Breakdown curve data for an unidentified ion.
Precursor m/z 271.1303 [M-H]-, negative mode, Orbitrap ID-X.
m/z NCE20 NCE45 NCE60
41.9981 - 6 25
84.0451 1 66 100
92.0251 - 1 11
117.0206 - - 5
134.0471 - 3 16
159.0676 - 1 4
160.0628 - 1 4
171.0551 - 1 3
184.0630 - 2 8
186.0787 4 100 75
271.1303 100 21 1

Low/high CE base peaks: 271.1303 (C13H15N6O-) / 84.0451 (C4H6NO-).
FRAGMENTS	186.0787 C9H8N5-, 134.0471 C5H4N5-, 84.0451 C4H6NO-, 41.9981 CNO-
FORMULA	C13H16N6O
SMILES	O=C1CCCN1C1CCN(c2ncnc3nc[nH]c23)C1
